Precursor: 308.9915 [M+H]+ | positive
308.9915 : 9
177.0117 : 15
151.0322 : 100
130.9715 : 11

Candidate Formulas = C11H2F6N2S (-0.2 ppm), C13H9ClN2OS2 (-0.8 ppm), C7HF4N6O2P (+2.4 ppm); 41 CHNOPSFCl formulas within 5 ppm
Formula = C13H9ClN2OS2
Fragments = 177.0117 C8H5N2OS+, 151.0322 C7H7N2S+, 130.9715 C5H4ClS+
Smiles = O=C(Cc1ccc(Cl)s1)Nc1nc2ccccc2s1
Instrument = Orbitrap ID-X
Collision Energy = 30% (normalized)
